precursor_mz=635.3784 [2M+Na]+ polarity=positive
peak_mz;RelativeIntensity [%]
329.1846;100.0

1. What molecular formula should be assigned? C17H26N2O3
2. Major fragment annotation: 329.1846 C17H26N2NaO3+
3. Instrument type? Bruker timsTOF Pro 2
4. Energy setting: 20 eV
5. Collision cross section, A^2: 253.7
